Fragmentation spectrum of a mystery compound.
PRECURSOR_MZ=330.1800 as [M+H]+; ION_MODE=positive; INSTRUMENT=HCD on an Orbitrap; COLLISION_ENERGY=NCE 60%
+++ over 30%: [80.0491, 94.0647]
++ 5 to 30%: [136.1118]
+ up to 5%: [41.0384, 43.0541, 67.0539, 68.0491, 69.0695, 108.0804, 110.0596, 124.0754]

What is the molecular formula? C18H23N3O3
Suggested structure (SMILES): COc1ccc(C(N)=O)cc1NC(=O)C(CC(C)C)n1cccc1
